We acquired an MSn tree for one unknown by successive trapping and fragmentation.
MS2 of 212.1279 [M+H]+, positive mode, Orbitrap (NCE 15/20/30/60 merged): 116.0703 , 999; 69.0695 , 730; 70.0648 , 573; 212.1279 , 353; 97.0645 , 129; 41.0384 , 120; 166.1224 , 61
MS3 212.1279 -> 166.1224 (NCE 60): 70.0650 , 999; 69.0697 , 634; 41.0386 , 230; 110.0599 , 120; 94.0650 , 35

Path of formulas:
C11H18NO3+ -(CH2O2)-> C10H16NO+
Question: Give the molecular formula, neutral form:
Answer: C11H17NO3
Question: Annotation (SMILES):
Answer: C1(C(=O)N2CCCC2C(=O)O)CCCC1
